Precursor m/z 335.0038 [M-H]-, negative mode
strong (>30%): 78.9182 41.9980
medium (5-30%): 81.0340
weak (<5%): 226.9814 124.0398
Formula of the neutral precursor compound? C14H13BrN2O3. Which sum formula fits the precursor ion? C14H12BrN2O3-. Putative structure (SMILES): O=C(NNC(=O)c1ccc(C)c(Br)c1)c1ccoc1C. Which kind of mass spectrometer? Orbitrap ID-X. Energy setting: NCE 60%.
